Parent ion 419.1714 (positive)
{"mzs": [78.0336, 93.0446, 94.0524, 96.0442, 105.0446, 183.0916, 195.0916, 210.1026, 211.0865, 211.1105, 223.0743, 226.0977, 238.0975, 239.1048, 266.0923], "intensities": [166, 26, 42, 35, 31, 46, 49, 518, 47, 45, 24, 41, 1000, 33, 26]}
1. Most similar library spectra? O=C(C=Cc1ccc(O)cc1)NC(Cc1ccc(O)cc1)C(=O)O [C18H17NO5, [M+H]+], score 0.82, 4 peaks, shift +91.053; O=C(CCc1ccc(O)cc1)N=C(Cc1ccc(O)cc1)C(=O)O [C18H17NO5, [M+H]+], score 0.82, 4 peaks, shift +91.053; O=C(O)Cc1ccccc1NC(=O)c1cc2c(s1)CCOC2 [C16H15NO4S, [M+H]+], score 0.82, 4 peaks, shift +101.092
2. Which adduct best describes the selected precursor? [M+H]+
3. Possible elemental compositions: C23H22N4O4 (0.0 ppm), C12H27FN6O7S (-1.1 ppm), C22H26O8 (+3.2 ppm), C21H27FN4S2 (-4.8 ppm); 81 CHNOPSFCl formulas within 5 ppm
4. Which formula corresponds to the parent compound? C23H22N4O4
5. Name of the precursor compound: N-(2,5-DIMETHOXYPHENYL)-2-[3-(4-METHYLPHENYL)-2-OXO-1H,2H,3H-IMIDAZO[4,5-B]PYRIDIN-1-YL]ACETAMIDE
6. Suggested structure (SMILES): COc1ccc(OC)c(NC(=O)Cn2c(=O)n(-c3ccc(C)cc3)c3ncccc32)c1
7. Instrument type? Orbitrap ID-X
8. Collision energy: NCE 60%
